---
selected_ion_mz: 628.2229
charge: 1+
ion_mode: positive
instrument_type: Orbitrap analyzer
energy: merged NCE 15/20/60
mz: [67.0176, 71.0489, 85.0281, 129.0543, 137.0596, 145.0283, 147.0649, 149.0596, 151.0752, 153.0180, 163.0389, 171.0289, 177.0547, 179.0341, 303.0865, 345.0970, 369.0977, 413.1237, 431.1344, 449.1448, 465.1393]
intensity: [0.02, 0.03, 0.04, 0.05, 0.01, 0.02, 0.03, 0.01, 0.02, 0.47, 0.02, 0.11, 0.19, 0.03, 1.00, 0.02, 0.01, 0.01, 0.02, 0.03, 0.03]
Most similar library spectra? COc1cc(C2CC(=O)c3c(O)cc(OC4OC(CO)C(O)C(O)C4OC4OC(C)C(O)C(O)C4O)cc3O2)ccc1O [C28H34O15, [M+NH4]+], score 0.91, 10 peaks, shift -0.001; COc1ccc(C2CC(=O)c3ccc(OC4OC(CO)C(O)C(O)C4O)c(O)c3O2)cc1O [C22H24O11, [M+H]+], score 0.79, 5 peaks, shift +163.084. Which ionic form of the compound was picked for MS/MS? [M+NH4]+. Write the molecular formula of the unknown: C28H34O15. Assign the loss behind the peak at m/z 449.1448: C6H13NO5. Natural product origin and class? Shikimates and Phenylpropanoids > Flavonoids. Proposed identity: Neohesperidin. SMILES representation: c1(OC)ccc(C2CC(=O)c3c(O)cc(OC4OC(CO)C(O)C(O)C4OC4OC(C)C(O)C(O)C4O)cc3O2)cc1O.
